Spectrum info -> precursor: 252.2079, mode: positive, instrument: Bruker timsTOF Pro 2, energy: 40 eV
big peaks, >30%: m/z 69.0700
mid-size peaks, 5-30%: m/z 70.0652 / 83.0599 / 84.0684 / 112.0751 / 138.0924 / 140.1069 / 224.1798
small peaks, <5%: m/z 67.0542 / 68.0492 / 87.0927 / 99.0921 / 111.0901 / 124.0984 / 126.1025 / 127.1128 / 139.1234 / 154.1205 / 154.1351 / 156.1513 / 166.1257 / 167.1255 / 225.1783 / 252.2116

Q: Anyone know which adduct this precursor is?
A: [M+H]+
Q: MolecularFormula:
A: C14H25N3O
Q: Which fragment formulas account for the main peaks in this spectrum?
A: 140.1069 C8H14NO+; 138.0924 C8H12NO+; 112.0751 C6H10NO+; 70.0652 C4H8N+; 69.0700 C5H9+
Q: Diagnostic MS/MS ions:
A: 70.0652 = pyrrolinium (proline/pyrrolidine immonium)
Q: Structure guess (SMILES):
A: CC1(C(=O)N2CCN(C3CCNC3)CC2)CCC1
